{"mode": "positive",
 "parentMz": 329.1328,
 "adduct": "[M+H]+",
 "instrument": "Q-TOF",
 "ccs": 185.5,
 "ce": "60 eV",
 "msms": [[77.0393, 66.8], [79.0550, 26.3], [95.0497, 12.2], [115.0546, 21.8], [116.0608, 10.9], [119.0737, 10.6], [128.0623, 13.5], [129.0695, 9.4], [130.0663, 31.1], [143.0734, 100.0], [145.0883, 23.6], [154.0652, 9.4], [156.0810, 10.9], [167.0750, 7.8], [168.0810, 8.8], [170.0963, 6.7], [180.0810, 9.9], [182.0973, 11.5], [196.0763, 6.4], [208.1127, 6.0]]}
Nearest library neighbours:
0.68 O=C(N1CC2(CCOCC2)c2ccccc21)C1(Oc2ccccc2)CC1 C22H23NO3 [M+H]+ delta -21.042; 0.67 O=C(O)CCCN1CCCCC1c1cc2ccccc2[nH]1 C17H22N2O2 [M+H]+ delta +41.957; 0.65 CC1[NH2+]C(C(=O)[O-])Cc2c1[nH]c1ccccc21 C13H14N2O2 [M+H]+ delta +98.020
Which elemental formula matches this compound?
C18H20N2O2S
Peak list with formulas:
95.0497 C6H7O+, 79.0550 C6H7+, 77.0393 C6H5+
Any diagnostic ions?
77.0393 = phenyl
SMILES:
C1(C(=O)Nc2nc3c4c(ccc3s2)CCCC4)CC12CCOC2
